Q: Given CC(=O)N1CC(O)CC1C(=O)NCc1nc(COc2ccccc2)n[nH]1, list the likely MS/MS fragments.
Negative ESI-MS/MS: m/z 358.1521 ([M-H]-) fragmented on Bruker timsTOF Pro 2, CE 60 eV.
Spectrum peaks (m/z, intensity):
81.0459[34]
93.0350[999]
107.0365[57]
109.0520[25]
111.0565[33]
129.0674[160]
CCS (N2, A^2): 189.2
